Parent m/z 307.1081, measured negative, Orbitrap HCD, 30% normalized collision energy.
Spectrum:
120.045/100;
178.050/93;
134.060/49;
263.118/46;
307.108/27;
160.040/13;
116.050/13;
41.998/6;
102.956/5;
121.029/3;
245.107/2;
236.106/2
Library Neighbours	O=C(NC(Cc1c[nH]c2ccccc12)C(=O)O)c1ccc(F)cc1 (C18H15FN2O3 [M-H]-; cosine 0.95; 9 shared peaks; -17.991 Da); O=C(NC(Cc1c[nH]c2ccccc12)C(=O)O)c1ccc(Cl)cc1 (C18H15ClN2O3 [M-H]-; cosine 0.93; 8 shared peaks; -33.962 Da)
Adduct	[M-H]-
Formula	C18H16N2O3
Rdbe	12
Smiles	O=C(NC(Cc1c[nH]c2ccccc12)C(=O)O)c1ccccc1
Name	N-benzoyltryptophan
